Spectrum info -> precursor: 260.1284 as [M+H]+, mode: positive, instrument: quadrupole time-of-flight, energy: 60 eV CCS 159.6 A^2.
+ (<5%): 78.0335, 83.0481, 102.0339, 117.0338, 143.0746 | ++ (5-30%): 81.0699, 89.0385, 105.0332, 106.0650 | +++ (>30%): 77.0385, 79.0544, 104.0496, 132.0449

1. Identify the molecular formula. C15H17NO3
2. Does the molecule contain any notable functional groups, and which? amide; benzene ring; furan
3. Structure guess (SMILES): O=C(Nc1ccc2ccoc2c1)C1CCCOCC1
